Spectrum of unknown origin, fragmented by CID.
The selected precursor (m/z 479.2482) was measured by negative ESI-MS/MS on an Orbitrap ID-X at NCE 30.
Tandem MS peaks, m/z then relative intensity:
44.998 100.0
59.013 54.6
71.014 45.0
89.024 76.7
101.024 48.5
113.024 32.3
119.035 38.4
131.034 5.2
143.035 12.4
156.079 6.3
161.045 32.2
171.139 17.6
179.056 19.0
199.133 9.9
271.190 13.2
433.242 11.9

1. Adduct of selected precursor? [M+HCOO]-
2. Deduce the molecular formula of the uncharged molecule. C21H38O9
3. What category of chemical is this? Lipids and lipid-like molecules > Prenol lipids
4. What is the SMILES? CC(C)CCC1(O)C(=O)C(C)(C)C(OC2OC(CO)C(O)C(O)C2O)C(C)(C)C1O
